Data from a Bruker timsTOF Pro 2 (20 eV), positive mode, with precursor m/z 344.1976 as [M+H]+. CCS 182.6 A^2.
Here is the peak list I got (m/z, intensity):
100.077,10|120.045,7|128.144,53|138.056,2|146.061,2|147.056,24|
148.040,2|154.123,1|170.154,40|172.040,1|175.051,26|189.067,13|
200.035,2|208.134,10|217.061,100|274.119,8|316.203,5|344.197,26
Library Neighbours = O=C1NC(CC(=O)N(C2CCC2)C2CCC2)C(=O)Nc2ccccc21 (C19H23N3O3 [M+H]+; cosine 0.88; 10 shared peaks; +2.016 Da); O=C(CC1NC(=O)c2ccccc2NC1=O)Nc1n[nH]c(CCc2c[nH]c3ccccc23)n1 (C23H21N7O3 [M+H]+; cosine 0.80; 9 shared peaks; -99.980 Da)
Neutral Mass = 343.1896
Candidate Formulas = C16H26FN3O4 (-1.2 ppm), C19H25N3O3 (+2.1 ppm), C13H26N7O2P (+5.1 ppm), C14H31FNO5P (-6.0 ppm), C24H25NO (-9.6 ppm); 40 CHNOPSFCl formulas within 10 ppm
Formula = C19H25N3O3
Fragments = 217.061 C11H9N2O3+, 175.051 C9H7N2O2+, 170.154 C10H20NO+, 147.056 C8H7N2O+, 128.144 C8H18N+
Groups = amide, lactam, benzene ring
Name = N-cyclopropyl-2-[(3S)-2,5-dioxo-2,3,4,5-tetrahydro-1H-1,4-benzodiazepin-3-yl]-N-(pentan-3-yl)acetamide
Smiles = CCC(CC)N(C(=O)CC1NC(=O)c2ccccc2NC1=O)C1CC1
